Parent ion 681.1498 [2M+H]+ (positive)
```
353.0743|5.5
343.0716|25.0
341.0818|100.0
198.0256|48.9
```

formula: C15H17FN2O2S2
instrument: Bruker timsTOF Pro 2
collision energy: 40 eV
ccs: 232.5
